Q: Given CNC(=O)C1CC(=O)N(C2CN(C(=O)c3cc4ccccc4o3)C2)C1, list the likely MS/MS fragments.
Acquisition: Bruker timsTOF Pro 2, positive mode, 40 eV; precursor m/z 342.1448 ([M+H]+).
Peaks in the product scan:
**+++ (over 30%)** 145.0287 [C9H5O2+]
**++ (5 to 30%)** 89.0393 [C7H5+] / 96.0813 [C6H10N+] / 126.0553 [C6H8NO2+] / 140.0709 [C7H10NO2+] / 181.0978 [C9H13N2O2+] / 199.1020
**+ (up to 5%)** 98.0604 [C5H8NO+] / 114.0555 [C5H8NO2+] / 122.0605 [C7H8NO+] / 124.0761 [C7H10NO+] / 152.0711 [C8H10NO2+]
Ion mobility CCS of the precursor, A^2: 182.4
